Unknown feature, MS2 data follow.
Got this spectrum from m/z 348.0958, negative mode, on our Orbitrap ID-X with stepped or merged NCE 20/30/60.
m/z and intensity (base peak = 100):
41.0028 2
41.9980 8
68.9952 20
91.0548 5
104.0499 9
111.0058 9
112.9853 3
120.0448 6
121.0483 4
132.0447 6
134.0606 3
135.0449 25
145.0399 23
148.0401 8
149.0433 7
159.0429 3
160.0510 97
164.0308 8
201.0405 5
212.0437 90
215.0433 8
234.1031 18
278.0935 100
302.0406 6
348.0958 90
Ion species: [M-H]-. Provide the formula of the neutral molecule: C17H14F3N3O2. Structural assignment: Cc1cccc(C(=O)N2N=C(c3ccncc3)CC2(O)C(F)(F)F)c1.
